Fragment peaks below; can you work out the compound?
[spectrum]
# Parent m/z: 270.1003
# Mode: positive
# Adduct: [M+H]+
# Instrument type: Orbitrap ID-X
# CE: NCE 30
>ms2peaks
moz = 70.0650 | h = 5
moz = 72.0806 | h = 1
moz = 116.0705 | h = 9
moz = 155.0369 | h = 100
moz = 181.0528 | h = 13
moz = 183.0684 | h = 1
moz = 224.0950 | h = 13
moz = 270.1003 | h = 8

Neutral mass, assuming [M+H]+: 270.1003 - 1.0073 = 269.0930 Da.
We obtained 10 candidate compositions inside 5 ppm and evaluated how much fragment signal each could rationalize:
C12H16ClN3O2 -0.3 ppm, 100%
C11H16N3O3P +0.4 ppm, 100%
C9H19NO6S -1.1 ppm, 100%
C7H13F2N5O4 -2.0 ppm, 100%
Equally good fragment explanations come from C12H16ClN3O2 and C11H16N3O3P. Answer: C12H16ClN3O2, with -0.3 ppm error and RDBE 6.
With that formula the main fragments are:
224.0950 C11H15ClN3+, loss of formic acid (or H2O + CO) (CH2O2)
181.0528 C9H10ClN2+, loss of C3H7NO2
155.0369 C7H8ClN2+, loss of C5H9NO2
116.0705 C5H10NO2+, loss of C7H7ClN2
70.0650 C4H8N+, loss of C8H9ClN2O2
Which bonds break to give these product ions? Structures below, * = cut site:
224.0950 *C(C)N1CCN(c2ccc(Cl)cn2)CC1
181.0528 *CCN(CC*)c1ccc(Cl)cn1
Identified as CC(C(=O)O)N1CCN(c2ccc(Cl)cn2)CC1 (molecular formula C12H16ClN3O2).
